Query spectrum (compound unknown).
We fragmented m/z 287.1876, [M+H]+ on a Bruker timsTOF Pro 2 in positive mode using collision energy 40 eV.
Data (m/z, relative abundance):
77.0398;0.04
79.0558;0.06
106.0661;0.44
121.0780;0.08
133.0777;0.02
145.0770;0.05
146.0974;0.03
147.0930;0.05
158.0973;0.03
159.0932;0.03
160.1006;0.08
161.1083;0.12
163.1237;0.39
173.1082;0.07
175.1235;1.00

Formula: C16H22N4O
Smiles: CC#CCNC(=O)NCc1ccc(C)nc1N1CCCC1
